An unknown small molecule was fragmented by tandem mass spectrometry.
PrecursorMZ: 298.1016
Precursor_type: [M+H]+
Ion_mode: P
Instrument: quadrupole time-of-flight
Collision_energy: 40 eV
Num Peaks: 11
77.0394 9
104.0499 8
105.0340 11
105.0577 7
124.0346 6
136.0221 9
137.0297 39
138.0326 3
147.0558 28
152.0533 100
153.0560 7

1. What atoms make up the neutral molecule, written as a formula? C16H15N3OS
2. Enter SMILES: CSc1cccc(NCc2nnc(-c3ccccc3)o2)c1
